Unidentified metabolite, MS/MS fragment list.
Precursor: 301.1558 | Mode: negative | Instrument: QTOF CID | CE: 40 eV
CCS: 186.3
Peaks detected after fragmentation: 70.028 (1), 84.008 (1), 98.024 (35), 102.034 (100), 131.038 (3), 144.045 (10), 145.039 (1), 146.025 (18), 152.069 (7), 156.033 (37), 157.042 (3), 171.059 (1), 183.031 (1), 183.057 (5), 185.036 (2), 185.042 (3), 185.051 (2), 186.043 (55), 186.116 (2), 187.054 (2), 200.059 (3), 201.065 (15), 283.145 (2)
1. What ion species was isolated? [M-H]-
2. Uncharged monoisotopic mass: 302.1630
3. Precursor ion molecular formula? C17H21N2O3-
4. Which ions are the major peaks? 186.043 C10H6N2O2-, 156.033 C9H4N2O-, 144.045 C9H6NO-, 102.034 C7H4N-, 98.024 C4H4NO2-
5. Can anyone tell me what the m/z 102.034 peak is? C7H4N-
6. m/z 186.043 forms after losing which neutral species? C7H15O
7. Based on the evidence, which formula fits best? C17H22N2O3
8. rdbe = 8
9. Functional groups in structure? amide, alcohol, nitrile, benzene ring
10. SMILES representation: CCOC1CC(CO)(NC(=O)c2cccc(C#N)c2)C1(C)C
